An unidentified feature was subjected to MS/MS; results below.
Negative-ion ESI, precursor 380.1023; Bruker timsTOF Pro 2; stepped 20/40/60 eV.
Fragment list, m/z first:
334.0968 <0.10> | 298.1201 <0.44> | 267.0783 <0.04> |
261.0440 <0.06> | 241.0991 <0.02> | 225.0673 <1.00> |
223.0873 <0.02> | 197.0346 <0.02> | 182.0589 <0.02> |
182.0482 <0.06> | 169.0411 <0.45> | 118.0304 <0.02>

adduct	[M+HCOO]-
neutral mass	335.1037
formula	C16H18ClN3O3
rdbe	9
smiles	CNC(=O)CC1(O)CCCN(C(=O)c2cc(C#N)ccc2Cl)C1
